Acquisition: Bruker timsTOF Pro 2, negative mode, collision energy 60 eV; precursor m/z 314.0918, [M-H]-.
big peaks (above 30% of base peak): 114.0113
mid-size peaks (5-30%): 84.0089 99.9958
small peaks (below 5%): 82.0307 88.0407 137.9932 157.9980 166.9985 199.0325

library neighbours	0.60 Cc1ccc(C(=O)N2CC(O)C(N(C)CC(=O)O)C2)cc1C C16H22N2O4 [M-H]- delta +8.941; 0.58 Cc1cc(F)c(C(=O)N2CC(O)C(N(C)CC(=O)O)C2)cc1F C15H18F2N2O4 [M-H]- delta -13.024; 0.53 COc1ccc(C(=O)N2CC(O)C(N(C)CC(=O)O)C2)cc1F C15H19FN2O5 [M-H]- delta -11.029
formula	C13H18ClN3O4
precursor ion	C13H17ClN3O4-
fragments	114.0113 C5H5ClN-; 99.9958 C4H3ClN-; 84.0089 C3H2NO2-
smiles	OC1CN(C(=O)c2cc(Cl)cn2C)CC1N(C)CC(=O)O
